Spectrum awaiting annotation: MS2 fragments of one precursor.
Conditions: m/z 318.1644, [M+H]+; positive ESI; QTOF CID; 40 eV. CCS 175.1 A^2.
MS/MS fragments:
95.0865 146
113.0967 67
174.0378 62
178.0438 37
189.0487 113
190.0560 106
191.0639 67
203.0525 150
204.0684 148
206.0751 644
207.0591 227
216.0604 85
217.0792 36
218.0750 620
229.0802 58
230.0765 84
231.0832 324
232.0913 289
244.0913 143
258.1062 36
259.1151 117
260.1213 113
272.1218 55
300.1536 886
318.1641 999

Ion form [M+H]+; neutral M computed as 318.1644 - 1.0073 = 317.1571.
Candidates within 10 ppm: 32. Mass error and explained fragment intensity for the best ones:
C11H22F3N3O4 +2.8 ppm, 79%
C17H23N3OS +3.0 ppm, 94%
C16H25ClFNO2 +4.2 ppm, 76%
C15H25FNO3P +4.8 ppm, 76%
C14H21F2N3O3 +6.4 ppm, 89%
Since C17H23N3OS explains more fragment intensity than any rival, it was chosen (+3.0 ppm, RDBE 8).
Sub-formulas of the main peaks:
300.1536 C17H22N3S+, loss of water (H2O)
244.0913 C13H14N3S+, loss of C4H10O
232.0913 C12H14N3S+, loss of C5H10O
218.0750 C11H12N3S+, loss of C6H12O
206.0751 C10H12N3S+, loss of C7H12O
189.0487 C10H9N2S+, loss of C7H15NO
95.0865 C7H11+, loss of C10H13N3OS
Taken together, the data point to c12c(sc3ncnc(N4CCCC4C(C)(C)O)c13)CCCC2 (C17H23N3OS).
